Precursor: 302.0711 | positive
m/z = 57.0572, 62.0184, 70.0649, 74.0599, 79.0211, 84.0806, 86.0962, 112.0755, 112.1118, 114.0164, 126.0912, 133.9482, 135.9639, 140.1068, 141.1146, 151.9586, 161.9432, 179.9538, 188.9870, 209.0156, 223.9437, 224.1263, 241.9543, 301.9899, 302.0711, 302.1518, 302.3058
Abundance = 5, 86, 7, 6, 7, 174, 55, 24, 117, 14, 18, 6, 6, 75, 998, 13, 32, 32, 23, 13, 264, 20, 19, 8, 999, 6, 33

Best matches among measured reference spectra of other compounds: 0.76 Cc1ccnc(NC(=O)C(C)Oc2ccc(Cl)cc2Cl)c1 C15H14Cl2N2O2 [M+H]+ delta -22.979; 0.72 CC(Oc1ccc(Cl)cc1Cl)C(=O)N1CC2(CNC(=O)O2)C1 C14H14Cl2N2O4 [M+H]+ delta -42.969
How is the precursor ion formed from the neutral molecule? [M+H]+
Which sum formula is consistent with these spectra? C14H17Cl2NO2
Note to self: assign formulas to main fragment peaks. 141.1146 C8H15NO+, 140.1068 C8H14NO+, 112.1118 C7H14N+, 86.0962 C5H12N+, 84.0806 C5H10N+
MS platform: Orbitrap ID-X
Which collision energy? NCE 20%
